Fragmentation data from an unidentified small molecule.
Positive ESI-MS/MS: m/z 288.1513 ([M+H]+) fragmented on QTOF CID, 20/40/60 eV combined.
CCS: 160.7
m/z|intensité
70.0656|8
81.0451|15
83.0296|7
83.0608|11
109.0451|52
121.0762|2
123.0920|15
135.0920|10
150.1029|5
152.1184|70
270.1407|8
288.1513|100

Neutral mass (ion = [M+H]+): 288.1513 - 1.0073 = 287.1440 Da.
Elemental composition C16H18FN3O (+2.2 ppm, RDBE 9), picked from 17 formulas within 10 ppm.
Working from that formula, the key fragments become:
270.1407 C16H17FN3+, loss of water (H2O)
152.1184 C8H14N3+, loss of C8H5FO
135.0920 C8H11N2+, loss of C8H8FNO
123.0920 C7H11N2+, loss of C9H8FNO
109.0451 C7H6F+, loss of C9H13N3O; fluorobenzyl
83.0608 C4H7N2+, loss of C12H12FNO
81.0451 C4H5N2+, loss of C12H14FNO
Putative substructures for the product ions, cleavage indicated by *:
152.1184 *N1CCCC(c2ccn[nH]2)C1
135.0920 *CCCC(C*)c1ccn[nH]1
109.0451 *Cc1cccc(F)c1
83.0608 *C(*)c1ccn[nH]1
Compound: O=C(Cc1cccc(F)c1)N1CCCC(c2ccn[nH]2)C1; Formula: C16H18FN3O
